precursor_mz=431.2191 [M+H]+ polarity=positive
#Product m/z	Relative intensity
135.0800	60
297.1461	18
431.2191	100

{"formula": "C24H26N6O2", "fragments": "297.1461 C15H17N6O+, 135.0800 C9H11O+", "smiles": "COc1ccc(C(C)Nc2nnc(-c3ccc(-n4cnc(C)c4)c(OC)n3)cc2C)cc1", "name": "A beta 42-IN-2", "instrument": "Orbitrap ID-X", "collision_energy": "20% (normalized)"}
